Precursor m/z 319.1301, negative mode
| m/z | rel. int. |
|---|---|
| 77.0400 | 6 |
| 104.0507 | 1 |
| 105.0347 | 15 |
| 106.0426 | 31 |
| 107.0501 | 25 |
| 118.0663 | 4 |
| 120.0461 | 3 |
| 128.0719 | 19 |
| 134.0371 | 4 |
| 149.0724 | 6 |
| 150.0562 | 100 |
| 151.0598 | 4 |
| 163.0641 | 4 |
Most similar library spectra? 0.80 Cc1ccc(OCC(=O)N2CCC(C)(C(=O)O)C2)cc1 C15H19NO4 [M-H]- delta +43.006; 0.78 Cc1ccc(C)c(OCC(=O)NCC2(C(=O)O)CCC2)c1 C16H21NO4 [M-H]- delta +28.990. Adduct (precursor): [M-H]-. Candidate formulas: C16H20N2O5 (+0.5 ppm), C9H23ClF2N6S (+3.8 ppm), C12H21F5N2S (+8.8 ppm); 45 CHNOPSFCl formulas within 10 ppm. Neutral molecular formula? C16H20N2O5. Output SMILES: CC1(C(=O)O)CCN(C(=O)COc2ccc(CC(N)=O)cc2)C1. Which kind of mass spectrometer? Bruker timsTOF Pro 2. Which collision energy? 60 eV. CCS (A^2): 169.6.
